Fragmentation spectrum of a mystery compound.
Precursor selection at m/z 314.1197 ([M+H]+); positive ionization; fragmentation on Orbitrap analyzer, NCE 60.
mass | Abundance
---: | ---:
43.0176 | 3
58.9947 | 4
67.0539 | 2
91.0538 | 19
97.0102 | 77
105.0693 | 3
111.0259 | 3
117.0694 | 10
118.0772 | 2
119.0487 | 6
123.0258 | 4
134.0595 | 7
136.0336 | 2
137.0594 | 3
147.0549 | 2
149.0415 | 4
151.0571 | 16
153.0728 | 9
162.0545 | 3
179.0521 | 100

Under [M+H]+, neutral M equals 314.1197 - 1.0073 = 313.1124 Da.
Searched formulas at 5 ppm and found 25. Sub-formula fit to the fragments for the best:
C11H16FN7OS +1.0 ppm, 98%
C13H20ClN5S -1.2 ppm, 92%
C8H17F2N7O2S -2.6 ppm, 95%
C18H19NO2S -3.9 ppm, 99%
C9H21FN5O2PS -4.3 ppm, 90%
Fragment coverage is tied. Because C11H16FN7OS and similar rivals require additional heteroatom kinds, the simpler C18H19NO2S is chosen (-3.9 ppm; RDBE 10).
Key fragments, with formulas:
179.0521 C10H11OS+, loss of C8H9NO
153.0728 C9H13S+, loss of C9H7NO2
151.0571 C9H11S+, loss of C9H9NO2
134.0595 C8H8NO+, loss of C10H12OS
119.0487 C8H7O+, loss of C10H13NOS
97.0102 C5H5S+, loss of C13H15NO2
91.0538 C7H7+, loss of C11H13NO2S
It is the C18H19NO2S compound drawn as C(=O)(Nc1cccc(C(C)=O)c1)c1csc2c1CCC(C)C2.
Stereochemistry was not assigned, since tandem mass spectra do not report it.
